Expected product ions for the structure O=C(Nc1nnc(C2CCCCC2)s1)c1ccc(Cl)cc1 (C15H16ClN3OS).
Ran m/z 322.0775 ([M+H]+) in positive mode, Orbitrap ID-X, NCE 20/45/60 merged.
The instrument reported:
  322.0775  100
  138.9941  96
  110.0961  14
  83.0851  10
  129.0098  6
  55.0540  3
  185.0741  3
